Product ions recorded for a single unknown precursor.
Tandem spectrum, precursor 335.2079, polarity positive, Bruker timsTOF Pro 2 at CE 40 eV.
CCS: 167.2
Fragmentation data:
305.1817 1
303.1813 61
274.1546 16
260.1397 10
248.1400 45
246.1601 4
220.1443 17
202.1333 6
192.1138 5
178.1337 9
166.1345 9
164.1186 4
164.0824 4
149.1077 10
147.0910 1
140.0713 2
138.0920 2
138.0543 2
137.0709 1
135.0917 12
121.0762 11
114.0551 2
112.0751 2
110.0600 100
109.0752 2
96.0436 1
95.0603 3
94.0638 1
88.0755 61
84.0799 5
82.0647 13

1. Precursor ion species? [M+H]+
2. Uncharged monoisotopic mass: 334.2005
3. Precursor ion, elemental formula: C17H27N4O3+
4. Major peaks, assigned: 303.1813 C16H23N4O2+; 110.0600 C6H8NO+; 88.0755 C4H10NO+
5. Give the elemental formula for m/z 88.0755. C4H10NO+
6. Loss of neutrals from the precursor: CH4O (methanol) to 303.1813
7. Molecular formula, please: C17H26N4O3
8. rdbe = 7
9. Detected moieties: amide; lactam; methoxy; piperidine; pyrazole
10. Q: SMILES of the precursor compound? COCCN1CC(C(=O)N2CCC(c3c[nH]nc3C)CC2)CC1=O
